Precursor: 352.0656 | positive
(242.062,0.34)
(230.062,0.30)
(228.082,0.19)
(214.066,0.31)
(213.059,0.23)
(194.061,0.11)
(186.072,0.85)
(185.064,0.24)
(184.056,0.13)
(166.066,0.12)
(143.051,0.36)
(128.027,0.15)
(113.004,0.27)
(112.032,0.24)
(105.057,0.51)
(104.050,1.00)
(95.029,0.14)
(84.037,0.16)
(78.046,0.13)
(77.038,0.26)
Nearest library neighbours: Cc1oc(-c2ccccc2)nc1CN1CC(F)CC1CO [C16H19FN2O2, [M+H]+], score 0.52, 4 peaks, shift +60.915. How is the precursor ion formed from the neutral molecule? [M+H-H2O]+. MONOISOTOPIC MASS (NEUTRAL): 369.0682. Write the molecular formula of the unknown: C16H16FNO6S. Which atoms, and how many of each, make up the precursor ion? C16H15FNO5S+. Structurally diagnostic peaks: 77.038 = phenyl. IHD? 9. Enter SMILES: O=S(=O)(Nc1c(C)cccc1C(=O)O)c1cc(OC)c(OC)cc1F. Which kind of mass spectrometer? Bruker timsTOF Pro 2. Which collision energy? 60 eV. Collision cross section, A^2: 173.0.
